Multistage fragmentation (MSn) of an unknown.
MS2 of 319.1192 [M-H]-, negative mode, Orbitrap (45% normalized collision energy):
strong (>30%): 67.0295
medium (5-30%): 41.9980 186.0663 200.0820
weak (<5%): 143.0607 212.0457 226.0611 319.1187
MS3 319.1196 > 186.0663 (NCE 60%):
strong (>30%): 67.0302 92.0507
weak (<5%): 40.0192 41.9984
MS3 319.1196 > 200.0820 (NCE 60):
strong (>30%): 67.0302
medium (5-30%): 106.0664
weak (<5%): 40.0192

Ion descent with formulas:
C18H15N4O2- -(C8H7NO)-> C10H8N3O-
C18H15N4O2- -(C7H5NO)-> C11H10N3O-
Chemical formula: C18H16N4O2. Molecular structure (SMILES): c1(NC(=O)c2nc[nH]c2C(=O)Nc2ccc(C)cc2)ccccc1.
